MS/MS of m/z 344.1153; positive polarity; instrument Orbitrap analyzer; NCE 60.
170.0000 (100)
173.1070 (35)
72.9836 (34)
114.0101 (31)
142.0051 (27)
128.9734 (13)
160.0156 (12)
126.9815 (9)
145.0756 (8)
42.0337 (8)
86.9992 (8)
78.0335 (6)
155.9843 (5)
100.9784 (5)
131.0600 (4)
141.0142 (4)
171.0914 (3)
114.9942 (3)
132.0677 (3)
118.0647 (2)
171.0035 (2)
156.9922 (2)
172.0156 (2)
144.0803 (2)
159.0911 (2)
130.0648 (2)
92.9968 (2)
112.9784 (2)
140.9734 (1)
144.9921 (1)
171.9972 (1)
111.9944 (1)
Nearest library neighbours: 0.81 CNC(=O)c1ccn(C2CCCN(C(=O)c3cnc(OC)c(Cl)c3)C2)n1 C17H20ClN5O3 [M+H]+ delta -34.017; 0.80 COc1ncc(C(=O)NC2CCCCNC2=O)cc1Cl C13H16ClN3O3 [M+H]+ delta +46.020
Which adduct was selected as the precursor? [M+H]+
Exact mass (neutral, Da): 343.1088
Formula: C18H18ClN3O2
Which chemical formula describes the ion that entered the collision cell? C18H19ClN3O2+
Compound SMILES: N1(C2CC2)CCN(C(=O)c2cnc(OC)c(Cl)c2)c2ccccc21
